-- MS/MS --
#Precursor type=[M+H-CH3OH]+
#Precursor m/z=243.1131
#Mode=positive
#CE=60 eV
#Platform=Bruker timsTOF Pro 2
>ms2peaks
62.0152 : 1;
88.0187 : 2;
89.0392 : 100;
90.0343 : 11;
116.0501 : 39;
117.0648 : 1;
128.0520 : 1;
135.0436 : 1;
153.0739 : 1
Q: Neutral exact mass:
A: 274.1317
Q: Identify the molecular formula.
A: C15H18N2O3
Q: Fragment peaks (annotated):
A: 116.0501 C8H6N+, 89.0392 C7H5+
Q: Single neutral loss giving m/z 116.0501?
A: C6H9NO2
Q: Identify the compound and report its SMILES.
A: C(OC)C1(C(=O)O)CCCN1Cc1cccc(C#N)c1
